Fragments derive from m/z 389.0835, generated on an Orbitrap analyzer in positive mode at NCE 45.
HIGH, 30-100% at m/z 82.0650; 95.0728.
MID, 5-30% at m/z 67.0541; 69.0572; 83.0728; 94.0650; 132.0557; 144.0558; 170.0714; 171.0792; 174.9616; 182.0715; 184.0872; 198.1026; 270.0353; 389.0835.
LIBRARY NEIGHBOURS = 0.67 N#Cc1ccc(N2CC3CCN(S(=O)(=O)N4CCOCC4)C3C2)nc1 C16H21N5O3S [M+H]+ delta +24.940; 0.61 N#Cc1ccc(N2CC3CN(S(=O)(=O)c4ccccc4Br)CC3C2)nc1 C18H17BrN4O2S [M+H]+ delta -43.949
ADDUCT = [M+H]+
FORMULA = C18H17ClN4O2S
NAME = 6-[1-(2-chlorobenzenesulfonyl)-octahydropyrrolo[2,3-c]pyrrol-5-yl]pyridine-3-carbonitrile
SMILES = N#Cc1ccc(N2CC3CCN(S(=O)(=O)c4ccccc4Cl)C3C2)nc1
